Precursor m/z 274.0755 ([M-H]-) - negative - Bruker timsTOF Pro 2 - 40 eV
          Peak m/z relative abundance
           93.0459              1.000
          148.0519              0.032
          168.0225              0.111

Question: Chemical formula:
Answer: C14H14ClN3O
Question: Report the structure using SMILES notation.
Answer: Cc1ccc(Cl)cc1C(=O)N1CCc2nc[nH]c2C1
